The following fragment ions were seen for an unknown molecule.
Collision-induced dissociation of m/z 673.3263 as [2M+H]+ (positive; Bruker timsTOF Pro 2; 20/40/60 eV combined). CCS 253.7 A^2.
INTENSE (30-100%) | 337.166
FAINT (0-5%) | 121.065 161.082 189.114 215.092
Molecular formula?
C19H20N4O2
Canonical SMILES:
O(C)c1ccccc1CC(=O)Nc1cccc(-c2nncn2CC)c1
